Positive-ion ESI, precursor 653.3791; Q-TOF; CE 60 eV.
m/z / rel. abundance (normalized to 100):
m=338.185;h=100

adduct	[2M+Na]+
formula	C18H25N3O2
